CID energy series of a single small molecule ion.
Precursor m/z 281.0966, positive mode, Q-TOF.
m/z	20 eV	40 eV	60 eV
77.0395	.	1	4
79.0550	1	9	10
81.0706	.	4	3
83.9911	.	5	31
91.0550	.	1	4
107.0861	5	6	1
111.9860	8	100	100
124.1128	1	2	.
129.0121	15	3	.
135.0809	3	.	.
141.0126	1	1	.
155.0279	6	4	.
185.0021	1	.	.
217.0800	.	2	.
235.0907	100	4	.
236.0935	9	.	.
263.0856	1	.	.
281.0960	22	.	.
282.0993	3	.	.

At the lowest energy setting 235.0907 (C12H15N2OS+) is the base peak; at the highest, 111.9860 (C4H2NOS+) is.
Which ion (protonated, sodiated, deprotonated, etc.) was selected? [M+H]+
Which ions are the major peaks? 235.0907 C12H15N2OS+, 129.0121 C4H5N2OS+, 111.9860 C4H2NOS+, 83.9911 C3H2NS+
What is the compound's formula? C13H16N2O3S
Which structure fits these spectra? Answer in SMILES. O=C(O)C1CC2CCCCC2N1C(=O)c1cscn1
